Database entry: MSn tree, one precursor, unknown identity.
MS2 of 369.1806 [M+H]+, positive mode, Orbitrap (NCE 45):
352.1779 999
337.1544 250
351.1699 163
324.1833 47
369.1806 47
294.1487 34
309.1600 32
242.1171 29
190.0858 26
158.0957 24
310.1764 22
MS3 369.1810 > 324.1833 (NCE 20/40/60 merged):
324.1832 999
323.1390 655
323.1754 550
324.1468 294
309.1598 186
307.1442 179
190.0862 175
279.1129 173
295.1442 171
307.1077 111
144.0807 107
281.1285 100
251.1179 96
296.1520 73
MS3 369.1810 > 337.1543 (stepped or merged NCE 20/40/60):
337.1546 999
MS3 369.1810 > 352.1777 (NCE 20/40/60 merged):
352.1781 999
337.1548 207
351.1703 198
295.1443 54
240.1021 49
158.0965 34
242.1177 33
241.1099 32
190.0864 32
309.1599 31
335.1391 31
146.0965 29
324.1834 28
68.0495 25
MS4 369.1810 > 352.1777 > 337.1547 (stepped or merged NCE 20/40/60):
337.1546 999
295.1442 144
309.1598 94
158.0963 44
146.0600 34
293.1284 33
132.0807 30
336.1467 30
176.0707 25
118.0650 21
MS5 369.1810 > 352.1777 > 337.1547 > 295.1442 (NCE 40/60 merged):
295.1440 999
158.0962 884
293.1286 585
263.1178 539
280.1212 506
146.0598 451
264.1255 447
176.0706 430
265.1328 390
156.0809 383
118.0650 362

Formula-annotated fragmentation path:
C21H25N2O4+ -(CHO2)-> C20H24N2O2+
C21H25N2O4+ -(CH4O)-> C20H21N2O3+
C21H25N2O4+ -(HO)-> C21H24N2O3+ -(CH3)-> C20H21N2O3+ -(C2H2O)-> C18H19N2O2+
{"formula": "C21H24N2O4", "smiles": "COc1cc2c(cc1OC)N1C(=O)CC34C=CC[N+]5([O-])CCC2C(CC3)C145"}
